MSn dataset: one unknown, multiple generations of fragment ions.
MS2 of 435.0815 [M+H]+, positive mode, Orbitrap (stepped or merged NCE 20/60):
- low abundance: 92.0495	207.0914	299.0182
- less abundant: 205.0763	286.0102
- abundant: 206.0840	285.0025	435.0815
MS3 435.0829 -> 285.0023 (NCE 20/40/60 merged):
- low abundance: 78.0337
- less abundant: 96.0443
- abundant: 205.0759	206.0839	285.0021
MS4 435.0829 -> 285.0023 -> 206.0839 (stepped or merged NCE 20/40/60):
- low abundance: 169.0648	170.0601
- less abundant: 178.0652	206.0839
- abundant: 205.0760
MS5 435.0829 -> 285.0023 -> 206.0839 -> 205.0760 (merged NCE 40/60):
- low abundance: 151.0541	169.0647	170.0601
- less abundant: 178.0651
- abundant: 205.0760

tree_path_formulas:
C22H20BrN4O+ -(C8H10N2O)-> C14H10BrN2+ -(Br)-> C14H10N2+ -(H)-> C14H9N2+
formula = C22H19BrN4O
name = 3-[2-(4-BROMOPHENYL)IMIDAZO[1,2-A]PYRIDIN-3-YL]-N-[(PYRIDIN-3-YL)METHYL]PROPANAMIDE
smiles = O=C(CCc1c(-c2ccc(Br)cc2)nc2ccccn12)NCc1cccnc1
